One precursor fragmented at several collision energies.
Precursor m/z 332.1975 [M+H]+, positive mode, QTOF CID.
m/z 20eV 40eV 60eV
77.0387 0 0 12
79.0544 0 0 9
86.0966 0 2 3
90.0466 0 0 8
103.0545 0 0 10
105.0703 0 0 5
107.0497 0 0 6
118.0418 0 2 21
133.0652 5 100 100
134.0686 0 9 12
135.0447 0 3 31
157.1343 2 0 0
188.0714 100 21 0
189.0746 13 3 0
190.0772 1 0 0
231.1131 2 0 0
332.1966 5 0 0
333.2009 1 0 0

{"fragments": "188.0714 C11H10NO2+; 77.0387 C6H5+", "formula": "C18H25N3O3", "smiles": "CCN(CC)C(=O)CN(C)Cc1ncc(-c2ccc(OC)cc2)o1", "name": "N,N-diethyl-2-({[5-(4-methoxyphenyl)-1,3-oxazol-2-yl]methyl}(methyl)amino)acetamide"}
